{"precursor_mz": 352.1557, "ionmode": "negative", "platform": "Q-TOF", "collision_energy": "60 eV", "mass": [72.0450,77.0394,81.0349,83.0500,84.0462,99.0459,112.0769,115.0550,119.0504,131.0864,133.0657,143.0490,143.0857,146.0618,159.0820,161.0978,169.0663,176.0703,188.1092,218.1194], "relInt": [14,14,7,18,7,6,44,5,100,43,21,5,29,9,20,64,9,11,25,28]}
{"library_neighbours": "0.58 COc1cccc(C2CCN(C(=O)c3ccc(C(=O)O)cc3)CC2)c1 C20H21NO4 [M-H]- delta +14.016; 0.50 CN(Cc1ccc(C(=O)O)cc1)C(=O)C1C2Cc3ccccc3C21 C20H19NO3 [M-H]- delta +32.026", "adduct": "[M-H]-", "neutral_mass": "353.1627", "formula": "C21H23NO4", "precursor_ion": "C21H22NO4-", "smiles": "CN(Cc1ccc(C(=O)O)cc1)C(=O)C1CCCOC1c1ccccc1"}
